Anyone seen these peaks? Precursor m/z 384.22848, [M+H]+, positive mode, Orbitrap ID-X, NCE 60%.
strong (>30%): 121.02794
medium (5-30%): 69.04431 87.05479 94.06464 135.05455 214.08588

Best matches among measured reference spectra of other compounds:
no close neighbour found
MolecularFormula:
C22H29N3O3
2D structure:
CC(Oc1ccc(C(=O)Nc2c(C(C)C)cccc2C(C)C)cc1)C(=O)NN
